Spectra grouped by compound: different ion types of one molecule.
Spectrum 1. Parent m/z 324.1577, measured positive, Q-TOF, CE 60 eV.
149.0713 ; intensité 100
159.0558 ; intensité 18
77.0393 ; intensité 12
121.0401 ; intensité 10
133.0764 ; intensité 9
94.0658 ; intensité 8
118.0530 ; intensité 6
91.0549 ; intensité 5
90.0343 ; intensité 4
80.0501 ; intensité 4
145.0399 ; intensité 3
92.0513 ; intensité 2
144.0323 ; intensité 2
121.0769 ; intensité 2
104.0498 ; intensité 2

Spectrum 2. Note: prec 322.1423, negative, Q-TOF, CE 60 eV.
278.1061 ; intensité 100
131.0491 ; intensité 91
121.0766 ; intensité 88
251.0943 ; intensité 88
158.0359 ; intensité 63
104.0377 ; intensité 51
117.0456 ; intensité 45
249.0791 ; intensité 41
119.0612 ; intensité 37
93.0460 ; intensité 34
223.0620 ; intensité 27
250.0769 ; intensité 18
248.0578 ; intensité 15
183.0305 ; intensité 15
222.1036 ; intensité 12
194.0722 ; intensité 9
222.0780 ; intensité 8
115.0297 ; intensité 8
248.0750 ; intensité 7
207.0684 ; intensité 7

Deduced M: 323.1504 from 324.1577 as [M+H]+, 323.1496 from 322.1423 as [M-H]-.
{"formula": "C16H17N7O", "fragments": "from the [M+H]+ precursor, 149.0713 C8H9N2O+, 133.0764 C8H9N2+, 121.0401 C6H5N2O+, 94.0658 C6H8N+, 77.0393 C6H5+", "smiles": "Cn1nnnc1-c1cccc(NC(=O)c2[nH]nc3c2CCCC3)c1", "name": "N-[3-(1-methyl-1H-1,2,3,4-tetrazol-5-yl)phenyl]-4,5,6,7-tetrahydro-2H-indazole-3-carboxamide"}
